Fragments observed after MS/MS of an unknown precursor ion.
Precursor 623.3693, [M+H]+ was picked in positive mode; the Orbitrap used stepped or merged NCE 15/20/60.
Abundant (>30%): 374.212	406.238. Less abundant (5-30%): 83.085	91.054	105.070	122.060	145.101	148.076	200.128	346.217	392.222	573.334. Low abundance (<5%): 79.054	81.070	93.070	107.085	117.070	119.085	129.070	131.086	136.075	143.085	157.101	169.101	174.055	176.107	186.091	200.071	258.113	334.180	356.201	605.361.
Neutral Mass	622.3618
Precursor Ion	C36H51N2O7+
Fragments	406.238 C26H32NO3+, 392.222 C25H30NO3+, 374.212 C25H28NO2+
Diagnostic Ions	91.054 = benzyl/tropylium
Formula	C36H50N2O7
Rdbe	13
Class	Macrolactams
Np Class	Polyketides > Macrolides
Groups	ester; amide; lactam; phenol; alcohol; methoxy; benzene ring
Name	Trienomycin A
Smiles	COC1C=CC=CC=CCC(OC(=O)C(C)NC(=O)C2CCCCC2)C(C)C(O)C(C)=CCCc2cc(O)cc(c2)NC(=O)C1
Main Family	Streptomycetaceae
